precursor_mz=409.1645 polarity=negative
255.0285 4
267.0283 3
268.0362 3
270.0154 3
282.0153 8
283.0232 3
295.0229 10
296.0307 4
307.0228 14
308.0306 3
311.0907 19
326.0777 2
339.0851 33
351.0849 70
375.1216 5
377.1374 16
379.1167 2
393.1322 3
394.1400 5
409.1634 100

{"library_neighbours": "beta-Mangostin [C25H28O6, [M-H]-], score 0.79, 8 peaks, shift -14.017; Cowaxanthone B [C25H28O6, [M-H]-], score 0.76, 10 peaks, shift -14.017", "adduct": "[M-H]-", "candidate_formulas": "C17H29ClF2N4OS (-0.2 ppm), C12H26F4N6O3S (-1.3 ppm), C24H26O6 (-2.8 ppm), C20H22F4N4O (-2.9 ppm), C14H30ClF3N4O2S (-3.0 ppm); 68 CHNOPSFCl formulas within 5 ppm", "formula": "C24H26O6", "neutral_losses": "CH4O (methanol) to 377.1374", "name": "Cratoxyarborenone E", "smiles": "COc1c(O)cc2c(=O)c3c(O)cc(O)c(CC=C(C)C)c3oc2c1CC=C(C)C", "reported_from": "Cratoxylum sumatranum, Cratoxylum arborescens", "instrument": "Orbitrap ID-X", "collision_energy": "stepped or merged NCE 20/45/60"}
